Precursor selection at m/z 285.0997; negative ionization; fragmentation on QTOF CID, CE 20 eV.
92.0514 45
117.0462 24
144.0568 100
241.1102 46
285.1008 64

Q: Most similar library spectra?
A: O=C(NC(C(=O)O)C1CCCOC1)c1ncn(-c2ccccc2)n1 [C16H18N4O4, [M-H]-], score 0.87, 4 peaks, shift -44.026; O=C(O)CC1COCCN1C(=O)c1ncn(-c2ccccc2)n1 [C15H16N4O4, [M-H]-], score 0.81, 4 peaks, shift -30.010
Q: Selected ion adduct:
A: [M-H]-
Q: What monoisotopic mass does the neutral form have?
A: 286.1066
Q: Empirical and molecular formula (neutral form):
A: C14H14N4O3
Q: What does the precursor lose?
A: CO2 (carbon dioxide) to 241.1102
Q: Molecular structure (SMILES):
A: O=C(O)C1CCN(C(=O)c2cnn(-c3ccccc3)n2)C1
